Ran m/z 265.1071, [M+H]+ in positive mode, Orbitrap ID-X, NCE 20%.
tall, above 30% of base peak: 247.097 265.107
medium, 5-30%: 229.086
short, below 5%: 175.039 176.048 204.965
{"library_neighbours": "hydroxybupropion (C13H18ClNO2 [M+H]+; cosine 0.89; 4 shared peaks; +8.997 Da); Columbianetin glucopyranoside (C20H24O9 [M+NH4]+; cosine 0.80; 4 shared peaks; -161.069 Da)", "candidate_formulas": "C14H16O5 (+0.2 ppm), C11H17FO6 (-4.1 ppm), C7H13F5N4O (-4.3 ppm); 11 CHNOPSFCl formulas within 5 ppm", "formula": "C14H16O5", "precursor_ion": "C14H17O5+", "neutral_losses": "H2O (water) to 247.097, H4O2 (two waters) to 229.086", "class": "Phenylpropanoids and polyketides / Coumarins and derivatives", "smiles": "CC(C)(O)C(O)Cc1cc2ccc(=O)oc2cc1O", "name": "(+)-Peusedanol"}
